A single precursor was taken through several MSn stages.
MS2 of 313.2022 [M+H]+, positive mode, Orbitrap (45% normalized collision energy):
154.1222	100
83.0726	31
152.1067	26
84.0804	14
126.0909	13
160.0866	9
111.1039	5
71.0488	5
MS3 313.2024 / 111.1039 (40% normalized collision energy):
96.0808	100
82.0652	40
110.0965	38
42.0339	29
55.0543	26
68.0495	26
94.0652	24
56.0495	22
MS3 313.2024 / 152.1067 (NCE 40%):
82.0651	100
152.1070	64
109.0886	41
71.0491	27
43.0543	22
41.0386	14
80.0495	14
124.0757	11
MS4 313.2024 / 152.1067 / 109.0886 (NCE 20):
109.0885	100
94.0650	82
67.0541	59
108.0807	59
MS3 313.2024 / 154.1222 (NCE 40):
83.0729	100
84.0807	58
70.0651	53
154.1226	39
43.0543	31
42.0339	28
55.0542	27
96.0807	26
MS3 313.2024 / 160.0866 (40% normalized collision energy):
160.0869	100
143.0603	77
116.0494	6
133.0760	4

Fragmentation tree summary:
C18H25N4O+, minus C11H12N3O gives C7H13N+
C18H25N4O+, minus C9H11N3 gives C9H14NO+, minus C2H3O gives C7H11N+
C18H25N4O+, minus C9H9N3 gives C9H16NO+
C18H25N4O+, minus C9H15NO gives C9H10N3+
{"formula": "C18H24N4O", "smiles": "Cc1ccc2ncnc(NC3CCN(C4CCOC4)CC3)c2c1"}
